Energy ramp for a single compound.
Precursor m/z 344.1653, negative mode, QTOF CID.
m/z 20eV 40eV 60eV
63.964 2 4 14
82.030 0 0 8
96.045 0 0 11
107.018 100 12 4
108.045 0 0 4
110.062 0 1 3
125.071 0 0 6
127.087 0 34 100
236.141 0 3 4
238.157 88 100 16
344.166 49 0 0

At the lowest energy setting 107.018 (C3H7O2S-) is the base peak; at the highest, 127.087 (C6H11N2O-) is.
- What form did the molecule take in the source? [M-H]-
- Elemental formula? C15H27N3O4S
- What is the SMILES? CCCS(=O)(=O)N1CCCCC1C(=O)NCCC1CCC(=O)N1
